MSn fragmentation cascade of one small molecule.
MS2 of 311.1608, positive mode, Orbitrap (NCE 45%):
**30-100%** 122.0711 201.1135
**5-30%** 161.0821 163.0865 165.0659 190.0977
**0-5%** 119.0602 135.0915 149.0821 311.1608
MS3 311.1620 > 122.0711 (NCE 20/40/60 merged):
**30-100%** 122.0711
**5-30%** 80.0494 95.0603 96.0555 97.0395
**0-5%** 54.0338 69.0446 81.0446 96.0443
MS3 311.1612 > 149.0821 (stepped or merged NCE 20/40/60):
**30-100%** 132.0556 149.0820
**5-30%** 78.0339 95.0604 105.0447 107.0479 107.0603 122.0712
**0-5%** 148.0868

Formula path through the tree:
C16H19N6O+ -(C10H11N3O)-> C6H8N3+
C16H19N6O+ -(C9H10N2O)-> C7H9N4+
{"adduct": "[M+H]+", "formula": "C16H18N6O", "smiles": "C1CN(c2ncccn2)CCN1C(=O)c1cc2c(nn1)CCC2"}
